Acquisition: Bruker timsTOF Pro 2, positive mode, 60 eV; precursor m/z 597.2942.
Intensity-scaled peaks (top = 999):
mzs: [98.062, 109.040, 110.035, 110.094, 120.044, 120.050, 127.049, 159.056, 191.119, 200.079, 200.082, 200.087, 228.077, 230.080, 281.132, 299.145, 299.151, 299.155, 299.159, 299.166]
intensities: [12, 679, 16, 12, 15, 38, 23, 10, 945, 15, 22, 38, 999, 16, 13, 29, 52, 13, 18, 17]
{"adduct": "[2M+H]+", "formula": "C16H18N4O2", "smiles": "Cc1cc(C(=O)Nc2cccc(C(=O)N3CCCC3)c2)[nH]n1", "name": "3-methyl-N-[3-(pyrrolidine-1-carbonyl)phenyl]-1H-pyrazole-5-carboxamide"}
